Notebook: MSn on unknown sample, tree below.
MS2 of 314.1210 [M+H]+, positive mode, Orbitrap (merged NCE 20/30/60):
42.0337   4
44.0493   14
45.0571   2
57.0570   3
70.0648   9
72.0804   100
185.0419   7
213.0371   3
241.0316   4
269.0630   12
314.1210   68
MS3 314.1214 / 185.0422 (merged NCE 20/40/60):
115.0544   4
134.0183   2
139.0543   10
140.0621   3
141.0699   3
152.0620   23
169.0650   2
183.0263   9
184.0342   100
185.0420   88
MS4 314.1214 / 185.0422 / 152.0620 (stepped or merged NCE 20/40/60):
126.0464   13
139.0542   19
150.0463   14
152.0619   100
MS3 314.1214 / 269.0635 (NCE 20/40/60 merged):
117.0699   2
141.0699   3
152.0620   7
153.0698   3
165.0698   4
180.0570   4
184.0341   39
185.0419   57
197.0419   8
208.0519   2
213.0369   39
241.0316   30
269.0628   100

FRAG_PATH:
C18H20NO2S+, minus C6H11NO2 gives C12H9S+, minus HS gives C12H8+
C18H20NO2S+, minus C2H7N gives C16H13O2S+
Neutral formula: C18H19NO2S. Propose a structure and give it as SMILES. S1c2ccccc2CC(=O)c2ccc(OCCN(C)C)cc21.
